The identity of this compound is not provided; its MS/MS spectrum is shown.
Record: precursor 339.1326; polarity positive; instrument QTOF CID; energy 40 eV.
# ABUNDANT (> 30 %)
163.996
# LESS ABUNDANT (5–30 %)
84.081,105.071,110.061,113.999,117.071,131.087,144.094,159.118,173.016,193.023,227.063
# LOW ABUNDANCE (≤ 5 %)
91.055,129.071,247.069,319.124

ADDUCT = [M+H]+
NEUTRAL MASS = 338.1242
PRECURSOR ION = C17H18F3N2O2+
FRAGMENTS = 319.124 C17H17F2N2O2+; 247.069 C10H10F3N2O2+; 227.063 C10H9F2N2O2+; 193.023 C6H4F3N2O2+; 173.016 C6H3F2N2O2+; 163.996 C5HF3NO2+; 84.081 C5H10N+
NEUTRAL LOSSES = FH (hydrogen fluoride) to 319.124
DIAGNOSTIC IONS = 84.081 = tetrahydropyridinium (piperidine type)
FORMULA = C17H17F3N2O2
RDBE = 9
GROUPS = amide, benzene ring, piperidine, trifluoromethyl
SMILES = Cc1ccccc1C1CCN(C(=O)c2ncoc2C(F)(F)F)CC1
